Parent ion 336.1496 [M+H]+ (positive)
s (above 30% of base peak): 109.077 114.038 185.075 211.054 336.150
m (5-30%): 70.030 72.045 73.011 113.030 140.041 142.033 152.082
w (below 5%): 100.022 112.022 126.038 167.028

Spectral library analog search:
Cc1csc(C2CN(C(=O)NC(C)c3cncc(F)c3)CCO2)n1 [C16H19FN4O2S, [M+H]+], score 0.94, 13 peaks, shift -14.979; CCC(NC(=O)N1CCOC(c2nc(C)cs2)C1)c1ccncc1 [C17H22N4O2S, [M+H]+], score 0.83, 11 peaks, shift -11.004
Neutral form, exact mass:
335.1416
Empirical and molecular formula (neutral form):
C15H21N5O2S
Proposed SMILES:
Cc1csc(C2CN(C(=O)NCCc3ccnn3C)CCO2)n1
Instrument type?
Bruker timsTOF Pro 2
CE:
stepped 20/40/60 eV
Collision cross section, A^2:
167.0
